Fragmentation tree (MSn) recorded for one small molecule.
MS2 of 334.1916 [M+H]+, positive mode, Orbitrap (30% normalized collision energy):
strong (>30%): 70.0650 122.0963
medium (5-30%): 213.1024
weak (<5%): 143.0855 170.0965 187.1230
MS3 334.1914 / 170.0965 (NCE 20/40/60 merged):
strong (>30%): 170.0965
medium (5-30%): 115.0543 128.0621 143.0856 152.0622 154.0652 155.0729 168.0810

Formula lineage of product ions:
C21H24N3O+, minus C9H12N2O gives C12H12N+
Formula	C21H23N3O
Smiles	CCc1ccc(NC(=O)N2CCCC2C(C#N)c2ccccc2)cc1
